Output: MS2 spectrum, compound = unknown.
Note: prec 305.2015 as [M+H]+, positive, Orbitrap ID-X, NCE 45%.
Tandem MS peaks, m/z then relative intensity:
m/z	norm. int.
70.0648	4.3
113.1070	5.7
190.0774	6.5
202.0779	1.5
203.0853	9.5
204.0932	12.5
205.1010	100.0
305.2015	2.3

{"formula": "C21H24N2", "smiles": "CN1CCN(CC2c3ccccc3C=Cc3ccccc32)CC1"}
